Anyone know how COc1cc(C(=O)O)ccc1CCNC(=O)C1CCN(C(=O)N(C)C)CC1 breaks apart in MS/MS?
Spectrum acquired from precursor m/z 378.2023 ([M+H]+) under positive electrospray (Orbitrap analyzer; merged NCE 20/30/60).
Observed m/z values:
- 55.054 : 5
- 56.049 : 9
- 67.054 : 9
- 72.044 : 9
- 79.054 : 4
- 82.065 : 17
- 84.080 : 45
- 94.065 : 5
- 103.054 : 3
- 105.070 : 10
- 112.075 : 100
- 126.055 : 3
- 133.064 : 2
- 135.080 : 5
- 151.075 : 3
- 161.059 : 13
- 179.070 : 11
- 254.139 : 2
- 289.155 : 42
- 378.203 : 6
